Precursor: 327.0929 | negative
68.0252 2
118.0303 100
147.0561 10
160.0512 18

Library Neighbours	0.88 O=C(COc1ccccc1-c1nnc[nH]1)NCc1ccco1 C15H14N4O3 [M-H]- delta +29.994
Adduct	[M-H]-
Formula	C16H16N4O2S
Fragments	160.0512 C8H6N3O-, 118.0303 C7H4NO-
Smiles	CC(NC(=O)COc1ccccc1-c1nnc[nH]1)c1cccs1
Instrument	Bruker timsTOF Pro 2
Collision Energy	40 eV
Ccs	180.8
